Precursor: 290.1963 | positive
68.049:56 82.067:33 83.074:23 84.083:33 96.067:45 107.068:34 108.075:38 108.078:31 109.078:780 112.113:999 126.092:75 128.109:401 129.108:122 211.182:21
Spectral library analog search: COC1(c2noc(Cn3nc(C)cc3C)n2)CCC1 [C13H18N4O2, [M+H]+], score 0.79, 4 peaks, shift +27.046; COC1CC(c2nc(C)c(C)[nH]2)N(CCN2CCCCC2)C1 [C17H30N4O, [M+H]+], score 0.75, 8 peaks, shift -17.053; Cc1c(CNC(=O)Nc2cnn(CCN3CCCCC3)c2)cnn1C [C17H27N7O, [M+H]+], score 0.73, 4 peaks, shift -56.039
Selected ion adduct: [M+H]+
What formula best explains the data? C15H23N5O
Which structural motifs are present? secondary amine, pyrazole
Compound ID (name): (2R,3S)-N-[(1,3-dimethyl-1H-pyrazol-4-yl)methyl]-2-(1-methyl-1H-pyrazol-4-yl)oxan-3-amine
Best-matching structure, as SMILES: Cc1nn(C)cc1CNC1CCCOC1c1cnn(C)c1
Instrument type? Bruker timsTOF Pro 2
CE: 40 eV
Collision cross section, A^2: 171.9
